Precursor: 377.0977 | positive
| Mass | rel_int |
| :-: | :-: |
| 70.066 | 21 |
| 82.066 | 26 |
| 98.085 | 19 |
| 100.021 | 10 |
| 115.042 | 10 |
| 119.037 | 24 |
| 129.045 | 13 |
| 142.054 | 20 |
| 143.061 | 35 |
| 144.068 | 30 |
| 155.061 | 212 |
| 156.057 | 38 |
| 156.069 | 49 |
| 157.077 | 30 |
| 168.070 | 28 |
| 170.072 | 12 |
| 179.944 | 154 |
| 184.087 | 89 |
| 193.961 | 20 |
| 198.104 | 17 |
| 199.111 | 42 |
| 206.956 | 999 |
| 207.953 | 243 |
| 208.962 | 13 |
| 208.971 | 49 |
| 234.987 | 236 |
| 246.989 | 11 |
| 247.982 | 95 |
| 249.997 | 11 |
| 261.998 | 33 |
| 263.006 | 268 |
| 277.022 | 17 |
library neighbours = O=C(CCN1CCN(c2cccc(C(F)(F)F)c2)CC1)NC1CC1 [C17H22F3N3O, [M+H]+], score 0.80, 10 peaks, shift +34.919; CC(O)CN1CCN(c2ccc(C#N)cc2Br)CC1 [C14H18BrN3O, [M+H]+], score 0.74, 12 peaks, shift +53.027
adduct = [M+H]+
formula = C17H21BrN4O
fragments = 247.982 C10H7BrN3+, 234.987 C10H8BrN2+, 206.956 C8H4BrN2+, 179.944 C7H3BrN+, 155.061 C10H7N2+
rdbe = 9
smiles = N#Cc1ccc(N2CCN(CC(=O)N3CCCC3)CC2)c(Br)c1
instrument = Bruker timsTOF Pro 2
collision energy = 60 eV
ccs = 189.4
